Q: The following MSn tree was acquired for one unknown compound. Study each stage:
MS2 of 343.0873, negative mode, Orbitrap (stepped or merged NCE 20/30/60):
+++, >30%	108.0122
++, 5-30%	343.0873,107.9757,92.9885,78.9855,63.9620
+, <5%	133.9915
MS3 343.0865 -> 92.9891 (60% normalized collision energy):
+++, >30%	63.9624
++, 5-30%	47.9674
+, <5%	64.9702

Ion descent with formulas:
C16H15N4O3S- -(C15H12N3O)-> CH3NO2S-
{"adduct": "[M-H]-", "formula": "C16H16N4O3S", "smiles": "CNS(=O)(=O)CC(=O)Nc1ccc(-n2ncc3ccccc32)cc1"}
